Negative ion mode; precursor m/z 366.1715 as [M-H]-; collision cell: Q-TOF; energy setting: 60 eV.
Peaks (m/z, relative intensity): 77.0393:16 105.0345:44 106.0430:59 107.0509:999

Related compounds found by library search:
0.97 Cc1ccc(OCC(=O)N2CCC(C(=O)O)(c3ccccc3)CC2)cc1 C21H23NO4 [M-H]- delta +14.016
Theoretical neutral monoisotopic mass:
367.1784
Formula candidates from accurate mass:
C14H27ClFN5O3 (+0.4 ppm), C22H25NO4 (+1.1 ppm), C17H28F3NO2S (-1.4 ppm); 52 CHNOPSFCl formulas within 10 ppm
Identify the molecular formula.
C22H25NO4
Annotate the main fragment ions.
107.0509 C7H7O-; 106.0430 C7H6O-; 105.0345 C7H5O-
Give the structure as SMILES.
C1(Oc2ccc(C)cc2)CCN(C(=O)CCc2ccc(C(=O)O)cc2)CC1
